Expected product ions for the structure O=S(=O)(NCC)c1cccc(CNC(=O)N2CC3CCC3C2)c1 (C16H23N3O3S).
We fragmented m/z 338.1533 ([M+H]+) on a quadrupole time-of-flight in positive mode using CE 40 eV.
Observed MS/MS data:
<peaks>
68.050 <5> "C4H6N+"
77.039 <8> "C6H5+"
79.054 <35> "C6H7+"
80.050 <5> "C5H6N+"
81.070 <100> "C6H9+"
91.054 <46> "C7H7+"
96.081 <16> "C6H10N+"
98.097 <82> "C6H12N+"
107.049 <2> "C7H7O+"
116.050 <8> "C8H6N+"
124.076 <25> "C7H10NO+"
134.061 <28> "C8H8NO+"
150.091 <2>
155.017 <11> "C7H7O2S+"
198.059 <2> "C9H12NO2S+"
</peaks>
Collision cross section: 182.4
